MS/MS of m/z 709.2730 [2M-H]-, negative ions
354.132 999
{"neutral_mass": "355.1395", "formula": "C18H20F3NO3", "instrument": "Bruker timsTOF Pro 2", "collision_energy": "20 eV", "ccs": "257.1"}
